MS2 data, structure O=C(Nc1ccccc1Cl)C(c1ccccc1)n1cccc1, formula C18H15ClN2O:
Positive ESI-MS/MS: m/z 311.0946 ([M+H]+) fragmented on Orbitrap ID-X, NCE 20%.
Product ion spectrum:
<x>156.0806 311.0949 166.0055 244.0532 216.0579</x>
<RelativeIntensity>100 93 51 20 16</RelativeIntensity>
<label>"C11H10N+" "C18H16ClN2O+" "C8H5ClNO+" "C14H11ClNO+" "C13H11ClN+"</label>
